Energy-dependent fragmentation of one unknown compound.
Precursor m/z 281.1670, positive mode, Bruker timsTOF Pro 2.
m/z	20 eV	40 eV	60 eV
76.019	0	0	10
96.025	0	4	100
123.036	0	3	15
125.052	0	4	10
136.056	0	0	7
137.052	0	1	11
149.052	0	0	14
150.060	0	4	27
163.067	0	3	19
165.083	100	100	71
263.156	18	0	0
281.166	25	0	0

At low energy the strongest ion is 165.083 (C9H10FN2+), but at high energy 96.025 (C5H3FN+) outgrows it.
ADDUCT	[M+H]+
FORMULA	C15H21FN2O2
SMILES	CC1(O)CCOCC1C1CCCN1c1ccc(F)cn1
